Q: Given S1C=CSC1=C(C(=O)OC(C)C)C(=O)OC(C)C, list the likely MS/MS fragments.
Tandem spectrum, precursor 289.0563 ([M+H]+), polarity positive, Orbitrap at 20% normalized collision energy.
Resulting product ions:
#m/e,relative abundance %
228.9984,100
186.9516,99
170.9568,57
204.9622,7
247.0090,3
